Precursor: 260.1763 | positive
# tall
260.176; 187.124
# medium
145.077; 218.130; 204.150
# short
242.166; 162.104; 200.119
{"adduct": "[M+H]+", "neutral_mass": "259.1685", "formula": "C15H21N3O", "precursor_ion": "C15H22N3O+", "fragments": "242.166 C15H20N3+; 218.130 C12H16N3O+; 204.150 C12H18N3+; 187.124 C12H15N2+; 145.077 C9H9N2+", "smiles": "CCC(=O)NCCc1nc2ccccc2n1C(C)C", "instrument": "Bruker timsTOF Pro 2", "collision_energy": "20 eV", "ccs": "162.0"}
